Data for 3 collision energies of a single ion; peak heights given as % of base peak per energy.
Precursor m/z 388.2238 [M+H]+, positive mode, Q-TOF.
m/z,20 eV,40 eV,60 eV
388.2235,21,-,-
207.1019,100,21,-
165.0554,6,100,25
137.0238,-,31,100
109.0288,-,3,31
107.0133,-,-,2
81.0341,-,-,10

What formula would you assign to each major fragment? 207.1019 C12H15O3+, 165.0554 C9H9O3+, 109.0288 C6H5O2+
Neutral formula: C21H29N3O4
Structure, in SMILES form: CCCOc1ccc(C(=O)N2CCOC(Cn3cc(C)cn3)C2)cc1OCC
Proposed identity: 4-(3-ethoxy-4-propoxybenzoyl)-2-[(4-methyl-1H-pyrazol-1-yl)methyl]morpholine
